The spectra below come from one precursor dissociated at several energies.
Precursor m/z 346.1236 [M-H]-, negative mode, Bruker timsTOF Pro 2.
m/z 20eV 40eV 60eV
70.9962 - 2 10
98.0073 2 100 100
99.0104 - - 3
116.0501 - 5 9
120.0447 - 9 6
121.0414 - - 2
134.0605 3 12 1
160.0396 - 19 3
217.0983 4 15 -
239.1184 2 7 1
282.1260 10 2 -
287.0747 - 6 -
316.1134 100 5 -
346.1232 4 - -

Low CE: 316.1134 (C16H18N3O2S-) most intense. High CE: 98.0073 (C4H4NS-) most intense.
- MS2 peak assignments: 316.1134 C16H18N3O2S-, 217.0983 C12H13N2O2-, 160.0396 C9H6NO2-, 134.0605 C8H8NO-, 98.0073 C4H4NS-
- Formula: C17H21N3O3S
- Which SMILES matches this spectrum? CCC(NC(=O)C(CO)NC(=O)c1ccccc1)c1nc(C)cs1
- Assigned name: 3-hydroxy-N-[1-(4-methyl-1,3-thiazol-2-yl)propyl]-2-(phenylformamido)propanamide
